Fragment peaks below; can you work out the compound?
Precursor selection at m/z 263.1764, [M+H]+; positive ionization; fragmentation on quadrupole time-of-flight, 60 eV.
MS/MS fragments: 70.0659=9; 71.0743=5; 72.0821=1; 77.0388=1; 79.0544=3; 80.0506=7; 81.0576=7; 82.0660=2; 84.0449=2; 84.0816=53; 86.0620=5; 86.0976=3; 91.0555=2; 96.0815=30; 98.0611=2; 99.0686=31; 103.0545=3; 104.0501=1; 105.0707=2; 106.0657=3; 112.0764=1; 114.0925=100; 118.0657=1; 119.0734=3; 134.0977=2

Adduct [M+H]+ -> M = 263.1764 - 1.0073 = 262.1691 Da
At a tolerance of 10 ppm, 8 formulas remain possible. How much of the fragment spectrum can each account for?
C12H23FN2O3 -0.6 ppm, 88%
C15H22N2O2 +3.8 ppm, 98%
C8H19FN8O +9.7 ppm, 93%
Record: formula C15H22N2O2; mass accuracy +3.8 ppm; RDBE 6; chosen by fragment support.
Given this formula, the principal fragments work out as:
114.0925 C6H12NO+, loss of C9H11NO
99.0686 C5H9NO+, loss of C10H14NO
96.0815 C6H10N+, loss of C9H13NO2
86.0620 C4H8NO+, loss of C11H15NO
84.0816 C5H10N+, loss of C10H13NO2
81.0576 C5H7N+, loss of C10H16NO2
80.0506 C5H6N+, loss of C10H17NO2
71.0743 C4H9N+, loss of C11H14NO2
70.0659 C4H8N+, loss of C11H15NO2
Which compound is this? N-(3-ethylphenyl)-2-(2-methylmorpholin-4-yl)acetamide, C15H22N2O2, SMILES CCc1cccc(NC(=O)CN2CCOC(C)C2)c1.
